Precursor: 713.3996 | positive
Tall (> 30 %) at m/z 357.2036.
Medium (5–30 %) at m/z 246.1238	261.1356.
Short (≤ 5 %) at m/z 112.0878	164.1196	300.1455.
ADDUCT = [2M+H]+
FORMULA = C18H24N6O2
FRAGMENTS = 357.2036 C18H25N6O2+, 261.1356 C13H17N4O2+, 246.1238 C13H16N3O2+
RDBE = 10
SMILES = C1CC1N1C(=O)CC(C(=O)N(C)Cc2cc[nH]n2)C1c1cnn(C)c1C
INSTRUMENT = Bruker timsTOF Pro 2
COLLISION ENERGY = 20 eV
CCS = 266.9
